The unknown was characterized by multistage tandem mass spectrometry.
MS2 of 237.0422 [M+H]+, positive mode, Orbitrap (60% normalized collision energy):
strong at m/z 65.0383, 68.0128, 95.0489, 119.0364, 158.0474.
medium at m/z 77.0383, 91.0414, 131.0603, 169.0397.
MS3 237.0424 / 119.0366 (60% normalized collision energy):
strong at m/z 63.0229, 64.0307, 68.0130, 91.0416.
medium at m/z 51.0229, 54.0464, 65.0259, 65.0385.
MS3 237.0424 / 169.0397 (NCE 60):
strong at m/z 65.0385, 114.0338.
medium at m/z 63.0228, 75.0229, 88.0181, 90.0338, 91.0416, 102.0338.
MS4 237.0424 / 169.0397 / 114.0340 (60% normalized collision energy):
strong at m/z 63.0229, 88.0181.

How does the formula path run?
C11H10ClN2O2+, minus CH5ClO gives C10H5N2O+, minus C2HNO gives C8H4N+
Question: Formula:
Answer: C11H9ClN2O2
Question: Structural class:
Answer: Diazines / Pyridazines and derivatives
Question: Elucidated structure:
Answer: COc1cc(Cl)nn(-c2ccccc2)c1=O
